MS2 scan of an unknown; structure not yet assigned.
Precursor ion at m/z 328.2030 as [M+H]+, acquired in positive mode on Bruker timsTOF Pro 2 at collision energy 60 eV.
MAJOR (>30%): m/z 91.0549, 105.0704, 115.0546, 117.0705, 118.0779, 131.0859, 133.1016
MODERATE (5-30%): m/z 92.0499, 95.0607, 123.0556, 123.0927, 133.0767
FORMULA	C19H25N3O2
SMILES	Cc1cc(C)cc(C(C)NC(=O)c2cn(C)nc2C2CCOC2)c1
NAME	N-[1-(3,5-dimethylphenyl)ethyl]-1-methyl-3-(oxolan-3-yl)-1H-pyrazole-4-carboxamide
